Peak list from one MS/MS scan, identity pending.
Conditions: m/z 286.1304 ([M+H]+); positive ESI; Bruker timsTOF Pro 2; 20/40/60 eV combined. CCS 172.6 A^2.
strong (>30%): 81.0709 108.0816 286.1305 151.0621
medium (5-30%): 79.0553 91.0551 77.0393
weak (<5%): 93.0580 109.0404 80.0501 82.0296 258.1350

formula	C14H15N5O2
groups	methoxy; nitrile
smiles	C1CCCC(C#N)(c2nc(-c3cnc(OC)cn3)no2)C1
